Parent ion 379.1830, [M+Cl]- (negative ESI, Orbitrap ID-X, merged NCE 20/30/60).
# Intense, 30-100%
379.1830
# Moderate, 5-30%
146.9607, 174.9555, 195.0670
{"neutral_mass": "344.2134", "candidate_formulas": "C15H26F2N6O (0.0 ppm), C17H32N2O3S (+0.7 ppm), C17H29F5O (-0.7 ppm), C12H27F3N6O2 (-3.4 ppm); 11 CHNOPSFCl formulas within 5 ppm", "formula": "C17H32N2O3S", "smiles": "CC1CCCCC1CCNC(=O)NC1CCCC(S(C)(=O)=O)C1"}
